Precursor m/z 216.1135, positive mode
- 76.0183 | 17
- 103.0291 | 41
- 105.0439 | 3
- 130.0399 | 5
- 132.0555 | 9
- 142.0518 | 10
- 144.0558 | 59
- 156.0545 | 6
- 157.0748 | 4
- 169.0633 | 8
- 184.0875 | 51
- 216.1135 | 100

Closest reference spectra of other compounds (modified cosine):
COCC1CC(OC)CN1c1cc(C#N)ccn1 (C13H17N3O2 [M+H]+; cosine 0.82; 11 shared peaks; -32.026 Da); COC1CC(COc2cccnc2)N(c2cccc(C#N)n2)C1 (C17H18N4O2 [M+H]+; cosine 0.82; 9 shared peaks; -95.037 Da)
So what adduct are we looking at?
[M+H-CH3OH]+
Possible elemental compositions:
C13H17N3O2 (+1.5 ppm), C8H18ClN7 (+4.9 ppm), C8H17F4N3O (+6.7 ppm); 6 CHNOPSFCl formulas within 10 ppm
What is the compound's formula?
C13H17N3O2
Loss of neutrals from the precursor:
CH4O (methanol) to 184.0875
Groups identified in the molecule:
methoxy; nitrile; pyridine; pyrrolidine
Molecular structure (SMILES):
C1C(OC)CN(c2ccc(C#N)cn2)C1COC
MS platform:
Bruker timsTOF Pro 2
Which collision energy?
20/40/60 eV combined
Collision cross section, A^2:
146.7
